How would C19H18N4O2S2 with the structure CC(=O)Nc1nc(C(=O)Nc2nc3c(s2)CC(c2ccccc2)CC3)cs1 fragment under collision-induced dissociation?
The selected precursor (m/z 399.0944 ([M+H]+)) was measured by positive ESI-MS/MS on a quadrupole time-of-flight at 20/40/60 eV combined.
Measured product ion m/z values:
71.9903 3
99.0017 8 C3H3N2S+
101.0172 3 C3H5N2S+
126.9967 84 C4H3N2OS+
128.9930 5
169.0073 71 C6H5N2O2S+
171.0039 4
231.0953 7 C13H15N2S+
232.0922 2
235.0107 2 C9H7N4S2+
257.0744 3 C14H13N2OS+
339.0729 5 C17H15N4S2+
357.0847 7 C17H17N4OS2+
381.0841 6 C19H17N4OS2+
399.0959 100 C19H19N4O2S2+
Collision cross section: 201.4
